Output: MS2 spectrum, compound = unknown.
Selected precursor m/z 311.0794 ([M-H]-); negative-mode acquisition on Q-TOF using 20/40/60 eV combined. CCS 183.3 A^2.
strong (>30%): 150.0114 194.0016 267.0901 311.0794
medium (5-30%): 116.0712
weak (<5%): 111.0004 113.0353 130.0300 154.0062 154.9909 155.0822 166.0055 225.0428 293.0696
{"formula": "C14H17ClN2O4", "groups": "carboxylic acid; amide; benzene ring; aryl chloride", "smiles": "CC(C)N(CC(=O)O)C(=O)CNC(=O)c1cccc(Cl)c1", "name": "2-{2-[(3-chlorophenyl)formamido]-N-(propan-2-yl)acetamido}acetic acid"}
